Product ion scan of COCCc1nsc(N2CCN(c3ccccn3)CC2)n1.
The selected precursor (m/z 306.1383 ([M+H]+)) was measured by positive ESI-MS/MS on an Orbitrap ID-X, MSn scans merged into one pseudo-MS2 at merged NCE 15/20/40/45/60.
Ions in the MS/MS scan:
78.0337  7 C5H4N+ | 96.0441  12 | 101.0165  6 C3H5N2S+ | 110.9896  6 | 121.0757  45 C7H9N2+ | 132.0680  4 C8H8N2+ | 147.0915  31 C9H11N2+ | 154.0432  10 C6H8N3S+ | 162.1024  4 C9H12N3+ | 186.0695  4 C7H12N3OS+ | 274.1121  5 C13H16N5S+ | 306.1381  100 C14H20N5OS+
